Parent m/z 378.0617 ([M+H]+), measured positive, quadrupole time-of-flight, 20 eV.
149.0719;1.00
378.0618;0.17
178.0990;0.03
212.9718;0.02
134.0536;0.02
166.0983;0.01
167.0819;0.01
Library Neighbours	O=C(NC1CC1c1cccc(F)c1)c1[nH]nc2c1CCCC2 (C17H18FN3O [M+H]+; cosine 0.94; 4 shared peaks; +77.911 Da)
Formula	C17H17BrFN3O
Precursor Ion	C17H18BrFN3O+
Fragments	178.0990 C9H12N3O+; 149.0719 C8H9N2O+
Smiles	O=C(NC1CC1c1ccc(Br)c(F)c1)c1[nH]nc2c1CCCC2
